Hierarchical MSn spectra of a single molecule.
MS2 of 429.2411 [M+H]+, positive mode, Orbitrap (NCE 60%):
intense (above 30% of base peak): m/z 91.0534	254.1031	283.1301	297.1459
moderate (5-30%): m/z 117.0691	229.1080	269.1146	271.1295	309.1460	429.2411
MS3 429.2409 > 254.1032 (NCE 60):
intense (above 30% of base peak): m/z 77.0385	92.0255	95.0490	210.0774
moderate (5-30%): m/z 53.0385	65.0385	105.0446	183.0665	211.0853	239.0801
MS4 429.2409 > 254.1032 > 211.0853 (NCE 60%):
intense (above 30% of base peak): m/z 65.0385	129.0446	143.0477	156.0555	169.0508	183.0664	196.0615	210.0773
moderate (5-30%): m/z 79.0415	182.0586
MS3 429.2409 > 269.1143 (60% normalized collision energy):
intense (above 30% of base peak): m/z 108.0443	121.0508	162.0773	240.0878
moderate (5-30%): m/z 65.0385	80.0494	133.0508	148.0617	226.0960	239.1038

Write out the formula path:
C25H29N6O+ -(C12H17N)-> C13H12N5O+ -(C2H3O)-> C11H9N5+
C25H29N6O+ -(C12H16)-> C13H13N6O+
Formula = C25H28N6O
Smiles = COc1ccc(Nc2nc(N3CCC(Cc4ccccc4)CC3)nc3c2cnn3C)cc1
